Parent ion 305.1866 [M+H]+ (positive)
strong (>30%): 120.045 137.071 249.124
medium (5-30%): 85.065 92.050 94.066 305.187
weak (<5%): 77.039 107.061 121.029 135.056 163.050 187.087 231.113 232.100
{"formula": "C17H24N2O3", "neutral_losses": "C4H8 (butene) to 249.124", "smiles": "CC(C)(C)NC(=O)c1ccc(NC(=O)C2CCOCC2)cc1", "name": "N-[4-(tert-butylcarbamoyl)phenyl]oxane-4-carboxamide", "instrument": "Bruker timsTOF Pro 2", "collision_energy": "20/40/60 eV combined", "ccs": "185.2"}
